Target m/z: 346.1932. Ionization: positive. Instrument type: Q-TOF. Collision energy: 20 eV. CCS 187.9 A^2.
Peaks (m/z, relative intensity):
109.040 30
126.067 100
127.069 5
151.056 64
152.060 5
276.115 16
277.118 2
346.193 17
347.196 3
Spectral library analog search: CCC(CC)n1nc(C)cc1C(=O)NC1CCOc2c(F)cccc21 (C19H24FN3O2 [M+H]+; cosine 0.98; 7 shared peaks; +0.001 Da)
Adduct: [M+H]+
So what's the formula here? C19H24FN3O2
Top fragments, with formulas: 276.115 C14H15FN3O2+; 151.056 C9H8FO+; 126.067 C5H8N3O+
2D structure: CCC(CC)n1nc(C)cc1C(=O)NC1CCOc2ccc(F)cc21
Molecule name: N-(6-fluoro-3,4-dihydro-2H-1-benzopyran-4-yl)-3-methyl-1-(pentan-3-yl)-1H-pyrazole-5-carboxamide
